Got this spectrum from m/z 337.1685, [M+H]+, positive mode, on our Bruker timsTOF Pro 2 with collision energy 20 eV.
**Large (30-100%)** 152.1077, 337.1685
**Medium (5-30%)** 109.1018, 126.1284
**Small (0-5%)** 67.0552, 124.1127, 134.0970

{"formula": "C18H25ClN2O2", "smiles": "COc1cc(CCNC(=O)N2CCCC3(CCC3)C2)ccc1Cl", "name": "N-[2-(4-chloro-3-methoxyphenyl)ethyl]-6-azaspiro[3.5]nonane-6-carboxamide"}
